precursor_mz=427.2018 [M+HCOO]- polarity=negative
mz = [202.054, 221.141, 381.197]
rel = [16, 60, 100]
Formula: C18H30N4O3S
What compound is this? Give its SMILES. Cc1cc(NC(=O)NC2CCCCC2S(C)(=O)=O)nn1C1CCCCC1
Instrument: Bruker timsTOF Pro 2
Collision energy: 20 eV
CCS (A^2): 215.1
